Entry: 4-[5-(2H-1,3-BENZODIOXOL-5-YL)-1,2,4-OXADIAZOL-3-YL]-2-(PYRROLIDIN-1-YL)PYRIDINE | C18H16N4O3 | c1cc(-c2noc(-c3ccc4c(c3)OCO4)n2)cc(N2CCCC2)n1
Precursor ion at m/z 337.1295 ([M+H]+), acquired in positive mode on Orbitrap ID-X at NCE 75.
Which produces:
intense [>30%]	148.0503	190.0974
moderate [5-30%]	149.0231	174.1024	188.0818	295.0829	335.1138	337.1289
faint [<5%]	55.0541	132.0554	136.0502
